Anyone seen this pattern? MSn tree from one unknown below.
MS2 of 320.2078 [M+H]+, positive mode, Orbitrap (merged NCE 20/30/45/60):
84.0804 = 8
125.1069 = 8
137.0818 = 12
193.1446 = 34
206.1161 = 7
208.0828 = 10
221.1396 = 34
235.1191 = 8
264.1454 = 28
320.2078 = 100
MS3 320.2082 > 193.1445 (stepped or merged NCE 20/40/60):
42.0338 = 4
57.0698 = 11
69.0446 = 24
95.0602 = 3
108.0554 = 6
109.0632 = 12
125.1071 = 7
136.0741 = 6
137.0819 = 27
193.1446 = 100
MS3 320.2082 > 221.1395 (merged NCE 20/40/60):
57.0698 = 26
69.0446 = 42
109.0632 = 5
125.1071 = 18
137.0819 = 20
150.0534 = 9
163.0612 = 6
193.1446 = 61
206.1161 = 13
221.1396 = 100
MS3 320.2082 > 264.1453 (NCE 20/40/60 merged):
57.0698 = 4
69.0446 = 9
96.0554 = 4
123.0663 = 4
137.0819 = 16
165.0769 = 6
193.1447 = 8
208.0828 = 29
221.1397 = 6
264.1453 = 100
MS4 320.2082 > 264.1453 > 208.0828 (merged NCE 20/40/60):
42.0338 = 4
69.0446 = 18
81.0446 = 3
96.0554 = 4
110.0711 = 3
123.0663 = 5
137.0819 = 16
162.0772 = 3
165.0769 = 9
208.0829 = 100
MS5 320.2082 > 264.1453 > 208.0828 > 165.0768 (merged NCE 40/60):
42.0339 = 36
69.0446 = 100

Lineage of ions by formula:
C16H26N5O2+ -(C6H9NO2)-> C10H17N4+
C16H26N5O2+ -(C5H9NO)-> C11H17N4O+
C16H26N5O2+ -(C4H8)-> C12H18N5O2+ -(C4H8)-> C8H10N5O2+ -(CHNO)-> C7H9N4O+
formula	C16H25N5O2
smiles	CC(C)CN1CCn2c1nc1c2c(=O)n(CC(C)C)c(=O)n1C
